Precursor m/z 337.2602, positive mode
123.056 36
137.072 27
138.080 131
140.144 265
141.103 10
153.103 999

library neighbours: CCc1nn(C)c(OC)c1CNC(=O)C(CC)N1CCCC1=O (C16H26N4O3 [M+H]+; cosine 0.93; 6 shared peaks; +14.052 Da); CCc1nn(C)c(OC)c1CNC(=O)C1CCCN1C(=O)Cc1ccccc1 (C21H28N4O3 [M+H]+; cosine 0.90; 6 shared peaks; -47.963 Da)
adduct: [M+H]+
neutral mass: 336.2525
formula: C18H32N4O2
precursor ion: C18H33N4O2+
fragments: 153.103 C8H13N2O+, 140.144 C9H18N+, 138.080 C7H10N2O+, 123.056 C6H7N2O+
groups: amide; methoxy; tertiary amine; piperidine; pyrazole
smiles: CCc1nn(C)c(OC)c1CNC(=O)C(C(C)C)N1CCCCC1
instrument: Bruker timsTOF Pro 2
collision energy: 40 eV
ccs: 187.1
